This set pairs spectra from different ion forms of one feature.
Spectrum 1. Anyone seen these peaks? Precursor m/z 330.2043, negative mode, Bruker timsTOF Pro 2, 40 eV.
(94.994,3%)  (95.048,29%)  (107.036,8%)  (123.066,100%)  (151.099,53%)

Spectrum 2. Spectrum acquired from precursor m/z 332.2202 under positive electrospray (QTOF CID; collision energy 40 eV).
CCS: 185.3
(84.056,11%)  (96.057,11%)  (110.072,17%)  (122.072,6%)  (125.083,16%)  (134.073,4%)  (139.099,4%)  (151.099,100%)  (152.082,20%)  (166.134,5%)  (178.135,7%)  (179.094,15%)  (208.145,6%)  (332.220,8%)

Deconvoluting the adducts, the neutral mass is 331.2116 from 330.2043 as [M-H]-; 331.2129 from 332.2202 as [M+H]+.
Which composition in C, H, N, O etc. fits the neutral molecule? C16H25N7O
Give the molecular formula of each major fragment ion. from the [M-H]- precursor, 151.099 C7H11N4-; 123.066 C5H7N4-; 107.036 C4H3N4-
Compound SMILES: Cc1c(NC(=O)C2Cn3c(C)nnc3CN2C)cnn1CC(C)C
